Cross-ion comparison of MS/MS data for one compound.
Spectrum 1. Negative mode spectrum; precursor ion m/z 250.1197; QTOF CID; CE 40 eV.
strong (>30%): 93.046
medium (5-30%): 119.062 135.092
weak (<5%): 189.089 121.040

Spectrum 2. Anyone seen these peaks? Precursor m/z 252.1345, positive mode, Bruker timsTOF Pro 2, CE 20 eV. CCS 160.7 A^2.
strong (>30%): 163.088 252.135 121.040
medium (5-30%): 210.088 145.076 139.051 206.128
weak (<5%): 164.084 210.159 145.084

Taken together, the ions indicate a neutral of 251.1270 from 250.1197 as [M-H]-; 251.1272 from 252.1345 as [M+H]+.
- Provide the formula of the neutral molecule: C12H17N3O3
- Determine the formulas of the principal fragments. from the [M+H]+ precursor, 210.088 C9H12N3O3+; 206.128 C11H16N3O+; 163.088 C9H11N2O+; 145.076 C9H9N2+; 121.040 C6H5N2O+
- SMILES: OC(=O)C(C)NC(=O)c1cccnc1NC(C)C
